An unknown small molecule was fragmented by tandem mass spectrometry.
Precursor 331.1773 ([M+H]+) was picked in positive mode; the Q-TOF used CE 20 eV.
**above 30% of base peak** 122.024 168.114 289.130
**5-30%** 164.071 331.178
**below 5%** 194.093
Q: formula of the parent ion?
C17H23N4O3+
Main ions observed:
289.130 C14H17N4O3+; 168.114 C8H14N3O+; 122.024 C6H4NO2+
Which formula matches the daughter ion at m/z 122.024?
C6H4NO2+
MolecularFormula:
C17H22N4O3
What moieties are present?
amide; pyridine; piperidine
Please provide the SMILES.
Cc1noc(C2CCCN(C(=O)c3ccc(OC(C)C)nc3)C2)n1
Which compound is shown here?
5-[3-(3-methyl-1,2,4-oxadiazol-5-yl)piperidine-1-carbonyl]-2-(propan-2-yloxy)pyridine
